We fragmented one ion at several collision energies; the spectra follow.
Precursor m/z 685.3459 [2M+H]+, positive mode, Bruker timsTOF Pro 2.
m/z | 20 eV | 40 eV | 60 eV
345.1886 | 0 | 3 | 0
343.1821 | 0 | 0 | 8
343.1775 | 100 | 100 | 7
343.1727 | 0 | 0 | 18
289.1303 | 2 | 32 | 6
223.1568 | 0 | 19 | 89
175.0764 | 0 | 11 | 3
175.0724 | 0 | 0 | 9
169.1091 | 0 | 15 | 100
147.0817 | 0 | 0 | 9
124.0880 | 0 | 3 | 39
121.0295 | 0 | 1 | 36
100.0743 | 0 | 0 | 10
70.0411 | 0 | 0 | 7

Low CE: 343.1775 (C18H23N4O3+) most intense. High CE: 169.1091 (C7H13N4O+) most intense.
{"fragments": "343.1775 C18H23N4O3+; 289.1303 C14H17N4O3+; 175.0764 C11H11O2+; 169.1091 C7H13N4O+; 124.0880 C6H10N3+; 121.0295 C7H5O2+; 100.0743 C5H10NO+", "formula": "C18H22N4O3", "smiles": "n1(CC2(O)CCN(C(=O)c3ccccc3OCC3CC3)C2)ccnn1"}
